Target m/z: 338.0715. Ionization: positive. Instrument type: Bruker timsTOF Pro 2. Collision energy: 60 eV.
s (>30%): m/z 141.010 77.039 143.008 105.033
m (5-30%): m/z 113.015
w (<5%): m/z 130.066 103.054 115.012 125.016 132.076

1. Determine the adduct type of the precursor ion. [M+H]+
2. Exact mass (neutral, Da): 337.0636
3. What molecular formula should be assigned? C17H17Cl2NO2
4. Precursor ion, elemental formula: C17H18Cl2NO2+
5. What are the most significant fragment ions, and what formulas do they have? 141.010 C7H6ClO+, 130.066 C9H8N+, 113.015 C6H6Cl+, 105.033 C7H5O+, 77.039 C6H5+
6. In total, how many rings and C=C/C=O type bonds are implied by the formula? 9
7. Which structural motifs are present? phenol; tertiary amine; benzene ring; morpholine; aryl chloride
8. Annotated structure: Oc1cccc(CN2CCOC(c3ccc(Cl)cc3)C2)c1Cl
